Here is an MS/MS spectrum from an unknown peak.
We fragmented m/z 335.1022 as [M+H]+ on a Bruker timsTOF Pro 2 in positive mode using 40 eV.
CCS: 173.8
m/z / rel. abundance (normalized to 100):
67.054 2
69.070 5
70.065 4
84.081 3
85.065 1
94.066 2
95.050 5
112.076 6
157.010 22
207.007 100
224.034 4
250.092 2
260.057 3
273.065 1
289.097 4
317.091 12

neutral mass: 334.0941
precursor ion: C14H15F4N2O3+
fragments: 317.091 C14H13F4N2O2+, 289.097 C13H13F4N2O+, 260.057 C11H8F4N2O+, 112.076 C6H10NO+, 70.065 C4H8N+, 69.070 C5H9+
neutral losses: H2O (water) to 317.091
formula: C14H14F4N2O3
smiles: O=C1CCCC(CNC(=O)c2c(F)ccc(OC(F)F)c2F)N1
